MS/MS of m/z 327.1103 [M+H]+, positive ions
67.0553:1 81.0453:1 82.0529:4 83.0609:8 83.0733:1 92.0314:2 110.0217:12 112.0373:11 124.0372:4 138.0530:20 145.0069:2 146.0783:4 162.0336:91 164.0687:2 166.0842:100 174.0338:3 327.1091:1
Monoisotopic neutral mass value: 326.1024
Formulas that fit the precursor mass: C11H17F3N4O2S (+1.8 ppm), C11H20F2N4OS2 (-5.0 ppm), C14H14N8S (-9.8 ppm); 64 CHNOPSFCl formulas within 10 ppm
Which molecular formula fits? C11H17F3N4O2S
Which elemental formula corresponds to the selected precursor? C11H18F3N4O2S+
Annotated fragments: 166.0842 C7H11F3N+, 162.0336 C4H8N3O2S+, 138.0530 C5H7F3N+, 112.0373 C3H5F3N+, 110.0217 C3H3F3N+
Deduced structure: Cn1cnc(S(=O)(=O)NC2CCN(CC(F)(F)F)CC2)c1
What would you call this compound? 1-methyl-N-[1-(2,2,2-trifluoroethyl)piperidin-4-yl]-1H-imidazole-4-sulfonamide
Instrument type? Bruker timsTOF Pro 2
Collision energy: 40 eV
Collision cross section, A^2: 172.4
